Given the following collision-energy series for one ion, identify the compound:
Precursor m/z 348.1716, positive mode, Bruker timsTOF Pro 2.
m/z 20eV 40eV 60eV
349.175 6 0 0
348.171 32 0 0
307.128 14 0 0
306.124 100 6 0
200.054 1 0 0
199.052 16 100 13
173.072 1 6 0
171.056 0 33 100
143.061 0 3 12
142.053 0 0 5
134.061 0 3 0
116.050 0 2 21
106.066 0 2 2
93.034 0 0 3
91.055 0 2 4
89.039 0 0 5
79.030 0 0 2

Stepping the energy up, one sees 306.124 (C18H16N3O2+) lose its lead to 171.056 (C10H7N2O+).
adduct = [M+H]+
fragments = 306.124 C18H16N3O2+, 199.052 C11H7N2O2+, 171.056 C10H7N2O+, 143.061 C9H7N2+, 116.050 C8H6N+
formula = C21H21N3O2
smiles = Cc1cccc(C(C)C)c1NC(=O)c1cccc(Oc2cnccn2)c1
